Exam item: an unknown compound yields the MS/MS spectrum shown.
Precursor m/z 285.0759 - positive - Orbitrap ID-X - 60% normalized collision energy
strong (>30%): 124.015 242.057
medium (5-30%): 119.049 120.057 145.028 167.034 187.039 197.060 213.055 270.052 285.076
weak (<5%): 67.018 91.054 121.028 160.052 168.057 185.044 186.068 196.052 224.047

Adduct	[M+H]+
Formula	C16H12O5
Groups	phenol; methoxy; benzene ring
Smiles	c12c(O)cc(OC)cc1oc(-c1ccc(O)cc1)cc2=O
Name	Genkwanin
Reported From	Salvia rosmarinus, Daphne genkwa and 90 more
